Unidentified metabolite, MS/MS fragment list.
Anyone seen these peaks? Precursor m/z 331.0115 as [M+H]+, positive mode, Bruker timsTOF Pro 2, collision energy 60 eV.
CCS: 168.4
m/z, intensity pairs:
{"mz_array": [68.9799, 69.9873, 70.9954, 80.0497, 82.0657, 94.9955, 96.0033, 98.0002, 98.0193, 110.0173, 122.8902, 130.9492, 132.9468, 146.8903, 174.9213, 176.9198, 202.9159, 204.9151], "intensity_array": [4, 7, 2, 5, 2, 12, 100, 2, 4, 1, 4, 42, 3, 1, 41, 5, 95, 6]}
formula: C12H15BrN2O2S
smiles: Cc1cc(C(=O)N2CC(NC3COC3)C2)c(Br)s1
